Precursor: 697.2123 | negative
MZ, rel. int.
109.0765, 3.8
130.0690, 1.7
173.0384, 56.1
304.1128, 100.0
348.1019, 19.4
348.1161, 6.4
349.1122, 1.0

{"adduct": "[2M-H]-", "neutral_mass": "349.1096", "formula": "C16H19N3O4S", "groups": "carboxylic acid; aniline nitrogen; sulfonamide; benzene ring; pyrazole", "smiles": "C(C)c1nn(C)cc1S(=O)(=O)N1CC(CC(=O)O)c2ccccc21", "instrument": "Bruker timsTOF Pro 2", "collision_energy": "60 eV", "ccs": "249.1"}
